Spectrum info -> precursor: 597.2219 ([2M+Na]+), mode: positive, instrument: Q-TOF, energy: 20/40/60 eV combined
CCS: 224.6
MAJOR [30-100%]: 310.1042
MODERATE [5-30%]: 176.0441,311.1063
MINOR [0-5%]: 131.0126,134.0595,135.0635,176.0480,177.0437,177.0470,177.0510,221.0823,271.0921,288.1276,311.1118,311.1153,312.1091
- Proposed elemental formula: C16H17NO4
- Which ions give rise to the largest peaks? 310.1042 C16H17NNaO4+, 176.0441 C8H9NaO3+, 134.0595 C8H8NO+
- Structure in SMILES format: NC(=O)c1ccc(COc2ccccc2OCCO)cc1
